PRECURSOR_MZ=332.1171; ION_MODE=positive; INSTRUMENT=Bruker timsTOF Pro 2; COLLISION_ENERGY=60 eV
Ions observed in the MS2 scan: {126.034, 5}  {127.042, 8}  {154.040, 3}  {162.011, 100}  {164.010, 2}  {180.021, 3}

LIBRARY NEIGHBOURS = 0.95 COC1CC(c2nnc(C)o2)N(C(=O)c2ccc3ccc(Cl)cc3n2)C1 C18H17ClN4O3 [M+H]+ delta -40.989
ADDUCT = [M+H]+
FORMULA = C17H18ClN3O2
FRAGMENTS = 162.011 C9H5ClN+, 127.042 C9H5N+, 126.034 C9H4N+
SMILES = C1(CC(N)=O)CCCCN1C(=O)c1nc2ccccc2cc1Cl
